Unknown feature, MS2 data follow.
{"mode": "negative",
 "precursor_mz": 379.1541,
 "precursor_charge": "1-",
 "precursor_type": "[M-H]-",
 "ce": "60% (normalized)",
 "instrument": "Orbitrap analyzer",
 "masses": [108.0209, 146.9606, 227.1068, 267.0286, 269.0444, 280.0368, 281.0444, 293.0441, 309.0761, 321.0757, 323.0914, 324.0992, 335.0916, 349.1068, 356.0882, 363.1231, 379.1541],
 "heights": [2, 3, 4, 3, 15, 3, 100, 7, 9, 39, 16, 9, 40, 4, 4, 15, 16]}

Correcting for [M-H]-, the parent compound comes out at 379.1541 + 1.0073 = 380.1614 Da.
A 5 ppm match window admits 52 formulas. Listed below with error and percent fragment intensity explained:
C10H27Cl2FN8O2 -1.1 ppm, 98%
C13H22F2N6O5 -1.6 ppm, 97%
C21H26F2O2S -2.1 ppm, 97%
C23H24O5 -2.6 ppm, 97%
Result: C23H24O5 (-2.6 ppm, RDBE 12). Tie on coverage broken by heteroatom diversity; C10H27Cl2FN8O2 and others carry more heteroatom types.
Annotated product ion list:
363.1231 C22H19O5-, loss of CH4
349.1068 C21H17O5-, loss of C2H6
324.0992 C19H16O5-, loss of C4H7
323.0914 C19H15O5-, loss of butene (C4H8)
309.0761 C18H13O5-, loss of C5H10
293.0441 C17H9O5-, loss of C6H14
269.0444 C15H9O5-, loss of C8H14
Matched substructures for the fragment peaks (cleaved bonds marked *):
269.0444 *Cc1c(O)c(C*)c2oc3c(O)cccc3c(=O)c2c1O
Result: 8-Desoxygartanin | C23H24O5 | CC(C)=CCc1c(O)c(CC=C(C)C)c2oc3c(O)cccc3c(=O)c2c1O
